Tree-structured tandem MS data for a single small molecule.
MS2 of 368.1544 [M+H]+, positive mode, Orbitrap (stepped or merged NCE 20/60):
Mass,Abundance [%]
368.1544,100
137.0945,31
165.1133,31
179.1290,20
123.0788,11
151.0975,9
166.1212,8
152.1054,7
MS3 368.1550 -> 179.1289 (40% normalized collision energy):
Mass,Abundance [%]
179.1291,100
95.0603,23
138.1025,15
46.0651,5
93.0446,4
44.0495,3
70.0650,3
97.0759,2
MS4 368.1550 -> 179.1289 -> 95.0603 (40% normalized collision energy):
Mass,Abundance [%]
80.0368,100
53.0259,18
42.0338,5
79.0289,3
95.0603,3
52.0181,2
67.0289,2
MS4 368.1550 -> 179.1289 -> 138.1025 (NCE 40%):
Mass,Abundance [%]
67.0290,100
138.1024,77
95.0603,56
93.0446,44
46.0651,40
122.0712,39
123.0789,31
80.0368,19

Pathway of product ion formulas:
C16H23FN5O2S+ -(C7H8FNO2S)-> C9H15N4+ -(C4H8N2)-> C5H7N2+
C16H23FN5O2S+ -(C7H8FNO2S)-> C9H15N4+ -(C2H3N)-> C7H12N3+
Which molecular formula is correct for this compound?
C16H22FN5O2S
Resolved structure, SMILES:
Cc1nc(NCCNS(=O)(=O)c2cc(F)ccc2C)cc(N(C)C)n1
